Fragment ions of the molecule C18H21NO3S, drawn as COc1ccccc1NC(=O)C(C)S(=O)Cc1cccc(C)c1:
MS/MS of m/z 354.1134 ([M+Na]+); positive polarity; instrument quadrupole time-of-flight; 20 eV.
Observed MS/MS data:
	354.113  45% C18H21NNaO3S+
	251.040  7%
	249.043  100% C10H12NNaO3S+
	201.076  95% C10H12NNaO2+
	200.068  32% C10H11NNaO2+
	177.035  5% C8H10NaOS+
	170.058  10% C9H9NNaO+
	158.070  10%
